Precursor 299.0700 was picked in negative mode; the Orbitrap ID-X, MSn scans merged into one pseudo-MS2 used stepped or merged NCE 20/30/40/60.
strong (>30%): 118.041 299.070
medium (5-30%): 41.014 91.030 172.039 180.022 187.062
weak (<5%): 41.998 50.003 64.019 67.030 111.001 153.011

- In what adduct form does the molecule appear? [M-H]-
- Possible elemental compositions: C9H14F2N2O7 (+1.2 ppm), C15H13ClN4O (-1.7 ppm), C13H17FN2OS2 (+2.1 ppm), C8H10ClFN10 (+3.4 ppm), C12H19ClF2O2S (+3.5 ppm); 30 CHNOPSFCl formulas within 5 ppm
- What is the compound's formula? C15H13ClN4O
- Can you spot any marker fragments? 41.998 = cyanate
- Which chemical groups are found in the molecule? amide; benzene ring; pyridine; aryl chloride
- Proposed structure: CC(NC(=O)c1ccc(Cl)cc1)c1nnc2ccccn12
